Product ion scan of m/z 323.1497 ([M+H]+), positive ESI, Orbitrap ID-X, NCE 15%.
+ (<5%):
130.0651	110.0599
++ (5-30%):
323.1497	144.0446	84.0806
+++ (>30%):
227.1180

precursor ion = C18H19N4O2+
formula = C18H18N4O2
smiles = O=C(c1cc2ccccc2[nH]1)N1CCCC(Oc2cnccn2)C1
